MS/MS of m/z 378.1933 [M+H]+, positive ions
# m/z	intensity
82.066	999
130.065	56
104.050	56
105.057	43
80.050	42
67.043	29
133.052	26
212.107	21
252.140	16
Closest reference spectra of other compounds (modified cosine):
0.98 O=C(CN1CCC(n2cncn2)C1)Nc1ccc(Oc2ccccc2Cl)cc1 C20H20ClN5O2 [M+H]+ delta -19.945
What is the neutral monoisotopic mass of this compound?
377.1852
Q: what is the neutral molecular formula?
C21H23N5O2
Formula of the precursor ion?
C21H24N5O2+
Compound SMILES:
Cc1cccc(Oc2ccc(NC(=O)CN3CCC(n4cncn4)C3)cc2)c1
Instrument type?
Bruker timsTOF Pro 2
CE:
60 eV
CCS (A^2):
206.3
